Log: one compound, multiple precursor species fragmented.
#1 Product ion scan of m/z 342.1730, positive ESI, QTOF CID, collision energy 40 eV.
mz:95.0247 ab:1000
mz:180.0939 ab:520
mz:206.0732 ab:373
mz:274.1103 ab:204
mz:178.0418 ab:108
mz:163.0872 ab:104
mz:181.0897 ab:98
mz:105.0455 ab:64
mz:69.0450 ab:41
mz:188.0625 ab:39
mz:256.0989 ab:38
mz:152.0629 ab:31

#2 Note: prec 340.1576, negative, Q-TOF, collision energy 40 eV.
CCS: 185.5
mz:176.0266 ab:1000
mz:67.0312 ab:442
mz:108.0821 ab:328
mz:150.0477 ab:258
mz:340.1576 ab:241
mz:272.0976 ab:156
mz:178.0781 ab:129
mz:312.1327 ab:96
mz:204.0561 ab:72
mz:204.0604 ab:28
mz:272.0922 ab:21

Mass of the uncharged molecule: 341.1657 from 342.1730 as [M+H]+, 341.1649 from 340.1576 as [M-H]-.
- Composition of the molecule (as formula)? C18H20FN5O
- Key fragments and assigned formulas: from the [M+H]+ precursor, 274.1103 C13H13FN5O+, 206.0732 C10H9FN3O+, 180.0939 C9H11FN3+, 178.0418 C8H5FN3O+, 95.0247 C4H3N2O+
- What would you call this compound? 1-cyclopentyl-N-(1-ethyl-6-fluoro-1H-1,3-benzodiazol-2-yl)-1H-pyrazole-5-carboxamide
- Best-matching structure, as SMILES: CCn1c(NC(=O)c2ccnn2C2CCCC2)nc2ccc(F)cc21
